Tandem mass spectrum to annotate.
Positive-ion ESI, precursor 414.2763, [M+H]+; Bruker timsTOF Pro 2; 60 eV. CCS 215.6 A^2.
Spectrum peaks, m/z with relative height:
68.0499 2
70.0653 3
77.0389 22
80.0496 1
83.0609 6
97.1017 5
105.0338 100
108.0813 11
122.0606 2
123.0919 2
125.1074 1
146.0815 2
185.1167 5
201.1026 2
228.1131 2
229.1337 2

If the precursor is [M+H]+, then M = 414.2763 - 1.0073 = 413.2690 Da.
10 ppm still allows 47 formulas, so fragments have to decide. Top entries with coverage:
C21H36FN3O4 +0.1 ppm, 96%
C24H35N3O3 +2.9 ppm, 100%
C22H32FN7 -3.1 ppm, 96%
C18H36N7O2P +5.4 ppm, 100%
C17H32FN9O2 +6.6 ppm, 99%
Fragment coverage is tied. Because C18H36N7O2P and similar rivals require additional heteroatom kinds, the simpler C24H35N3O3 is chosen (+2.9 ppm; RDBE 9).
My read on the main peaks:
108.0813 C7H10N+, loss of C17H26N2O3
105.0338 C7H5O+, loss of C17H31N3O2; benzoyl
97.1017 C7H13+, loss of C17H23N3O3
83.0609 C4H7N2+, loss of C20H29NO3
77.0389 C6H5+, loss of C18H31N3O3; phenyl
70.0653 C4H8N+, loss of C20H28N2O3; pyrrolinium (proline/pyrrolidine immonium)
Substructures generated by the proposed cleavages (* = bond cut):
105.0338 *C(=O)c1ccccc1
97.1017 *C1CCCC(C)C1
77.0389 *c1ccccc1
70.0653 *C1CCN(*)C1
These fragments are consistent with N-({4-benzoyl-1,4-diazabicyclo[3.2.1]octan-2-yl}methyl)-2-[(3-methylcyclohexyl)oxy]propanamide, C24H35N3O3 (CC1CCCC(OC(C)C(=O)NCC2CN(C(=O)c3ccccc3)C3CCN2C3)C1).
